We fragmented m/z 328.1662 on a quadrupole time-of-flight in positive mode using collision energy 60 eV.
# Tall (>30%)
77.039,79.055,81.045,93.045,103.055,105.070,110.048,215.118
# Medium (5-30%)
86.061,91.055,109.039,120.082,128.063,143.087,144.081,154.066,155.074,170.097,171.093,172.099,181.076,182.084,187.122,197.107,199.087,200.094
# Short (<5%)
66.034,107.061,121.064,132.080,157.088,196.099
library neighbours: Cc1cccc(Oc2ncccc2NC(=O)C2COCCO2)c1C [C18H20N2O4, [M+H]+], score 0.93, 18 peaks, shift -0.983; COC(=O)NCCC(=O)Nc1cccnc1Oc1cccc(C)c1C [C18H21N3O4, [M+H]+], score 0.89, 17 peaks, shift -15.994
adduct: [M+H]+
candidate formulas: C12H27Cl2N5O (-1.0 ppm), C10H23ClFN7O2 (+1.1 ppm), C18H21N3O3 (+1.9 ppm), C15H28ClF2NS (-3.0 ppm); 36 CHNOPSFCl formulas within 10 ppm
formula: C18H21N3O3
precursor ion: C18H22N3O3+
fragments: 215.118 C13H15N2O+, 105.070 C8H9+, 93.045 C5H5N2+, 81.045 C4H5N2+, 77.039 C6H5+
smiles: CC(=O)N(C)CC(=O)Nc1cccnc1Oc1cccc(C)c1C
